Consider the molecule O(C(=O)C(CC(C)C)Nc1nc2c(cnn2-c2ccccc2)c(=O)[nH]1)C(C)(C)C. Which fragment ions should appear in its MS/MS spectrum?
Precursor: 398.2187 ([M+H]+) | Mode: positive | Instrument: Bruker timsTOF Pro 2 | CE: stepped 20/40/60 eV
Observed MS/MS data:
158.072; 4
183.067; 2 C10H7N4+
186.067; 11
211.063; 17 C11H7N4O+
228.089; 3 C11H10N5O+
240.089; 13 C12H10N5O+
254.105; 6 C13H12N5O+
296.152; 45 C16H18N5O+
324.146; 3 C17H18N5O2+
342.158; 100 C17H20N5O3+
398.220; 7 C21H28N5O3+
Collision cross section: 204.4
